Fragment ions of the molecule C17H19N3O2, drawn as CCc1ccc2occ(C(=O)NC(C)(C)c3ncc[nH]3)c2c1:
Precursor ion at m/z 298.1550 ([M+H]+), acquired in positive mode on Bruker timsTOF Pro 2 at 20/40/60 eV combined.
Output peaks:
S [> 30 %]: 109.077 [C6H9N2+]. M [5–30 %]: 298.155 [C17H20N3O2+] 190.087 [C11H12NO2+] 173.060 [C11H9O2+] 69.045 [C3H5N2+]. W [≤ 5 %]: 130.042 115.055 [C9H7+] 91.055 [C7H7+].
